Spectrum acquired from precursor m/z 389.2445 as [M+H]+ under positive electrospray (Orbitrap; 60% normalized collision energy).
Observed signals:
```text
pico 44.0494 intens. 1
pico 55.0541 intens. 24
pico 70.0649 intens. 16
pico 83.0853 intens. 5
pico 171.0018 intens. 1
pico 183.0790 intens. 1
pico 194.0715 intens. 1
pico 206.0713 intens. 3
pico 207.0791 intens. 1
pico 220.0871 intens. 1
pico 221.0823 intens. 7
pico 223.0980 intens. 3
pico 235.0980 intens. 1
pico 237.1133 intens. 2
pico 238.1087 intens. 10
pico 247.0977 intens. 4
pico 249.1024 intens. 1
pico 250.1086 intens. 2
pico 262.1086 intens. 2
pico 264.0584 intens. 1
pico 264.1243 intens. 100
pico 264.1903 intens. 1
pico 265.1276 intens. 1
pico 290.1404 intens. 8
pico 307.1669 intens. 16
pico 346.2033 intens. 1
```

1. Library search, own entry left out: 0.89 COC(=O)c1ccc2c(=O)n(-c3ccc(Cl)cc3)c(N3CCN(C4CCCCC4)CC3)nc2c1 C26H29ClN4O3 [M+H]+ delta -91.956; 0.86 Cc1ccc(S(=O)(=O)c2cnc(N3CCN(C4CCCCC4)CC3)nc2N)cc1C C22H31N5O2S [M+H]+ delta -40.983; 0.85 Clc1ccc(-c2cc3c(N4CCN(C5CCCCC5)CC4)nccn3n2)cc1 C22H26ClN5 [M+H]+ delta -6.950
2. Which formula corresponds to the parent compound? C23H28N6
3. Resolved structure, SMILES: c1cc2c(N3CCNCC3)nc(-c3ccnc(NC4CCCCC4)c3)cc2cn1
